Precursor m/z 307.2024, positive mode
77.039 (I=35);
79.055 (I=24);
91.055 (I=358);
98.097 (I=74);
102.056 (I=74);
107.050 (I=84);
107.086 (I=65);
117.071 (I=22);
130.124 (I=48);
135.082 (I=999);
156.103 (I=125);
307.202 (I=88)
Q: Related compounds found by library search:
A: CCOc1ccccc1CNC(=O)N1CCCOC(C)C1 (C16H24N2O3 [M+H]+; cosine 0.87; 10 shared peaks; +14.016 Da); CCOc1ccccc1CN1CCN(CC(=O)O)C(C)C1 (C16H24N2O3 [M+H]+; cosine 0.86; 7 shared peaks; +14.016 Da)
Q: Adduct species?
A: [M+H]+
Q: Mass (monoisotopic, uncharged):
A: 306.1943
Q: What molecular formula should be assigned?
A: C17H26N2O3
Q: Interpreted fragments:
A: 156.103 C8H14NO2+, 135.082 C9H11O+, 107.050 C7H7O+, 98.097 C6H12N+, 91.055 C7H7+
Q: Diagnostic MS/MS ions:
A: 91.055 = benzyl/tropylium; 77.039 = phenyl
Q: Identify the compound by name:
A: N-[(2-ethoxyphenyl)methyl]-4-methoxyazepane-1-carboxamide
Q: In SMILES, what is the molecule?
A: CCOc1ccccc1CNC(=O)N1CCCC(OC)CC1
Q: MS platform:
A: Bruker timsTOF Pro 2
Q: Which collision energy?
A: 20/40/60 eV combined
Q: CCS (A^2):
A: 170.5
